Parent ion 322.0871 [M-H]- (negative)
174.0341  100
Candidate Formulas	C14H17N3O4S (+1.2 ppm), C9H20F3N3O2S2 (-1.6 ppm), C19H14FNO3 (-4.3 ppm), C11H15F2N3O6 (+4.6 ppm); 34 CHNOPSFCl formulas within 5 ppm
Formula	C14H17N3O4S
Precursor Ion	C14H16N3O4S-
Smiles	Cc1cnn(C)c1S(=O)(=O)NCC(C(=O)O)c1ccccc1
Instrument	Orbitrap ID-X
Collision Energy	NCE 20%
